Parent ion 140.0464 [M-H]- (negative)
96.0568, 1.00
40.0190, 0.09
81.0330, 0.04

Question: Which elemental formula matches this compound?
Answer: C5H7N3O2
Question: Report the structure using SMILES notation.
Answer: Cn1ncnc1CC(=O)O
Question: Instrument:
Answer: Orbitrap ID-X
Question: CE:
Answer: merged NCE 15/20/60
